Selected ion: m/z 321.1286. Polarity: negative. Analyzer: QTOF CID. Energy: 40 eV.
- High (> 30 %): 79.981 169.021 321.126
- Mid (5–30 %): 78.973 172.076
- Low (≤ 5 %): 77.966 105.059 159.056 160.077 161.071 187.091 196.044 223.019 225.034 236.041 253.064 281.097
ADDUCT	[M-H]-
FORMULA	C16H22N2O3S
SMILES	Cc1ccc(S(N)(=O)=O)c(C(=O)N(C2CC2)C(C)C2CC2)c1
NAME	N-cyclopropyl-N-(1-cyclopropylethyl)-5-methyl-2-sulfamoylbenzamide
